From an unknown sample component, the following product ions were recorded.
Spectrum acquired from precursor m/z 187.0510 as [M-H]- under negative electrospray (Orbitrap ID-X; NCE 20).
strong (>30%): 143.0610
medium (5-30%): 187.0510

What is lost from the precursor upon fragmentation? CO2 (carbon dioxide) to 143.0610
Formula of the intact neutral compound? C10H8N2O2
Which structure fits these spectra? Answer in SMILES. O=C(O)c1ccccc1-c1ncc[nH]1
What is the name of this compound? 2-(1H-imidazol-2-yl)benzoic acid
